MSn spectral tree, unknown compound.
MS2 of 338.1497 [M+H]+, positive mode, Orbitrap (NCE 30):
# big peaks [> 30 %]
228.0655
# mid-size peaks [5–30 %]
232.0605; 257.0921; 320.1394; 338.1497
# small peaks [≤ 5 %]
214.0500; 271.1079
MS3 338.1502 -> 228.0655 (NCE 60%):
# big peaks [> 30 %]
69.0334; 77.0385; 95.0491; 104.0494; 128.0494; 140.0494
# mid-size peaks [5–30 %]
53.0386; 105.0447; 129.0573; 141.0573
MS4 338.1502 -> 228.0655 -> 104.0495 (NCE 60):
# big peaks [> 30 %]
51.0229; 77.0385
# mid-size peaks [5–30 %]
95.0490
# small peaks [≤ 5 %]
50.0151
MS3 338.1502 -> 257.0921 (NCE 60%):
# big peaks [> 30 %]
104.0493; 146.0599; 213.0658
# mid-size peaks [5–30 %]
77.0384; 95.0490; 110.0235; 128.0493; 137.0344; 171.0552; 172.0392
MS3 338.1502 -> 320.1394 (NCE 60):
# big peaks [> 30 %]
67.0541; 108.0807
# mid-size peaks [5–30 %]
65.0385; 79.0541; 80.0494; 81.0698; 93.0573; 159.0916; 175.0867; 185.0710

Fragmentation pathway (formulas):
C19H20N3O3+ -(C6H10N2)-> C13H10NO3+
C19H20N3O3+ -(C5H7N)-> C14H13N2O3+
C19H20N3O3+ -(H2O)-> C19H18N3O2+
Q: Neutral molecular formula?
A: C19H19N3O3
Q: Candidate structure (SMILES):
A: COc1cc(=O)n(-c2ccccc2)cc1C(=O)NCCn1cccc1
